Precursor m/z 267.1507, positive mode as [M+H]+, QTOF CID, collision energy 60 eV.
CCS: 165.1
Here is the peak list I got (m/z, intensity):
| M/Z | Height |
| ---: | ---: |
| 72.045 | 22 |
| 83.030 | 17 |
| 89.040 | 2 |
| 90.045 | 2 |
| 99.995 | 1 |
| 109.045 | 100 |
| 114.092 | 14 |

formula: C14H19FN2O2
smiles: CN(C)C(=O)CCCC(=O)NCc1ccc(F)cc1
